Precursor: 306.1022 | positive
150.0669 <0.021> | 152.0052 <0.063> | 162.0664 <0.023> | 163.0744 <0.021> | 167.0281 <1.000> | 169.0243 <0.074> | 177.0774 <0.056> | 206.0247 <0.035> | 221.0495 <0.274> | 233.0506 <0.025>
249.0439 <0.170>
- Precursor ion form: [M+H]+
- Formula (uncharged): C13H15N5O2S
- Give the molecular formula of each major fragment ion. 249.0439 C10H9N4O2S+; 221.0495 C9H9N4OS+; 177.0774 C8H9N4O+
- Candidate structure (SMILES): n1cn(-c2ccc(OC)nc2)c(SCC(=O)NC2CC2)n1
- Instrument: Bruker timsTOF Pro 2
- CE: 40 eV
- CCS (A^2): 171.9
